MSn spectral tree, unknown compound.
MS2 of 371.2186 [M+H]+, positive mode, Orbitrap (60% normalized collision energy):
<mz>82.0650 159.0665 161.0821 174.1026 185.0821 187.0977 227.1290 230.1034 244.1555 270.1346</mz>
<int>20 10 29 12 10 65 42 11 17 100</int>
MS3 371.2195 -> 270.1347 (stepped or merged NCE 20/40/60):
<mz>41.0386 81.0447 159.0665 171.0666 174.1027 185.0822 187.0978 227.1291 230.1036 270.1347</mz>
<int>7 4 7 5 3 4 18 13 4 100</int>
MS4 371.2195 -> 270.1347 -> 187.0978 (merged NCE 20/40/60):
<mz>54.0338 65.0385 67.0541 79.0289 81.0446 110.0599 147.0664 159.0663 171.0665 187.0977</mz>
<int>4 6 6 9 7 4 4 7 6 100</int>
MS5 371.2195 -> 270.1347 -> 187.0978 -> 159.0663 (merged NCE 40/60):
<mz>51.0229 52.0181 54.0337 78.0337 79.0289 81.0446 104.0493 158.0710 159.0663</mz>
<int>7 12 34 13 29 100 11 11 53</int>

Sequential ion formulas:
C19H27N6O2+ -(C5H11NO)-> C14H16N5O+ -(C4H5NO)-> C10H11N4+ -(C2H4)-> C8H7N4+
{"formula": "C19H26N6O2", "smiles": "O=C(NC1CCOCC1)N1CCC(c2nnc3ccc(C4CC4)nn23)CC1"}
